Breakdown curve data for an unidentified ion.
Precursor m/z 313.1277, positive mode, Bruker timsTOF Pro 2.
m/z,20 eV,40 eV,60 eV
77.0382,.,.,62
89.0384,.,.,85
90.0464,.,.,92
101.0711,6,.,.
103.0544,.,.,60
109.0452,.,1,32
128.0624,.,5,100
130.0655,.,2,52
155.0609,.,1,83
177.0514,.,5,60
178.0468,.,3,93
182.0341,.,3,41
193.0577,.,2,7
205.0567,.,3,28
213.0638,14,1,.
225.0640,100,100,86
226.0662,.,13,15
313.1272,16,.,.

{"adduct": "[M+H]+", "fragments": "225.0640 C11H8F3N2+, 213.0638 C10H8F3N2+, 205.0567 C11H7F2N2+, 178.0468 C10H6F2N+, 155.0609 C10H7N2+, 89.0384 C7H5+, 77.0382 C6H5+", "formula": "C14H15F3N4O", "smiles": "CCNC(=O)NCc1ccc(-n2ccc(C(F)(F)F)n2)cc1"}
